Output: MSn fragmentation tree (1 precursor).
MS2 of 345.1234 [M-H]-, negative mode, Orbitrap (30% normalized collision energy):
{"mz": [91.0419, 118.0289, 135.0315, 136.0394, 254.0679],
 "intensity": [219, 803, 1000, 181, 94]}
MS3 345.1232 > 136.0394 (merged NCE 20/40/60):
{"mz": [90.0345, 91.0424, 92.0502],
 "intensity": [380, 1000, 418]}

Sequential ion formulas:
C21H17N2O3- -(C14H11NO)-> C7H6NO2-
What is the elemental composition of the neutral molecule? C21H18N2O3
Canonical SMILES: c1ccc(COc2ccccc2C=NNc2ccccc2C(=O)O)cc1
